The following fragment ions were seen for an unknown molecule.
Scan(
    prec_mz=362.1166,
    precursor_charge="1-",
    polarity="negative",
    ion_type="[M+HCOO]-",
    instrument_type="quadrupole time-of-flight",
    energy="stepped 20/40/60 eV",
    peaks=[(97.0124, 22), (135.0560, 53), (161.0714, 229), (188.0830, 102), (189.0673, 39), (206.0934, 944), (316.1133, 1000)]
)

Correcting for [M+HCOO]-, the parent compound comes out at 362.1166 - 44.9982 = 317.1184 Da.
Only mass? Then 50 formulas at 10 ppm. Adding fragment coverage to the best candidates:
C13H17F2N3O4 -1.0 ppm, 100%
C12H15N9S +4.1 ppm, 100%
C16H19N3O2S -4.4 ppm, 100%
C14H13F2N7 -5.2 ppm, 100%
C9H19N9S2 -6.6 ppm, 100%
Product-ion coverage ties C16H19N3O2S with C12H15N9S; formula assigned as C16H19N3O2S (-4.4 ppm, RDBE 9).
Interpretation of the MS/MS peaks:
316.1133 C16H18N3O2S-, loss of formic acid from the adduct (CH2O2)
206.0934 C10H12N3O2-, loss of C7H8O2S
189.0673 C10H9N2O2-, loss of C7H11NO2S
188.0830 C10H10N3O-, loss of C7H10O3S
161.0714 C9H9N2O-, loss of C8H11NO3S
135.0560 C7H7N2O-, loss of C10H13NO3S
Structural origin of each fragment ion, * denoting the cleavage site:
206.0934 *NC(=O)C(C)Nc1cccc(C(N)=O)c1
189.0673 *C(=O)C(C)Nc1cccc(C(N)=O)c1
161.0714 *C(C)Nc1cccc(C(N)=O)c1
135.0560 *Nc1cccc(C(N)=O)c1
Our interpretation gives 3-[(1-{[2-(thiophen-2-yl)ethyl]carbamoyl}ethyl)amino]benzamide (C16H19N3O2S): CC(Nc1cccc(C(N)=O)c1)C(=O)NCCc1cccs1
